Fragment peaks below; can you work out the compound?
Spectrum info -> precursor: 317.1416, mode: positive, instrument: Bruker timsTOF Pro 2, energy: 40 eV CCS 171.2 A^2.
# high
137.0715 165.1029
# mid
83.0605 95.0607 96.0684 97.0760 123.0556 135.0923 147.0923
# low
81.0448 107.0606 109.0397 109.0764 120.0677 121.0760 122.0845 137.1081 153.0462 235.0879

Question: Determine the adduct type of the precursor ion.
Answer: [M+H]+
Question: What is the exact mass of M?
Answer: 316.1336
Question: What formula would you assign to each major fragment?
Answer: 123.0556 C6H7N2O+; 109.0764 C6H9N2+; 97.0760 C5H9N2+; 96.0684 C5H8N2+; 95.0607 C5H7N2+; 83.0605 C4H7N2+
Question: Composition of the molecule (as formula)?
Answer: C16H17FN4O2
Question: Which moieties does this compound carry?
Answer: aniline nitrogen, benzene ring, imidazole, aryl fluoride
Question: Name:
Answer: 5-fluoro-N-[(2S,3S)-2-(1-methyl-1H-imidazol-2-yl)oxan-3-yl]-1,3-benzoxazol-2-amine
Question: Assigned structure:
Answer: c1cn(C)c(C2OCCCC2Nc2nc3cc(F)ccc3o2)n1
